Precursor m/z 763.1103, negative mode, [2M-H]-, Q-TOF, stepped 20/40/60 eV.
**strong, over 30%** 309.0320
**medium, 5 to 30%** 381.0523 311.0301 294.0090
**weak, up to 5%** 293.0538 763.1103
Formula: C17H13F3N2O3S
Precursor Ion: C34H25F6N4O6S2-
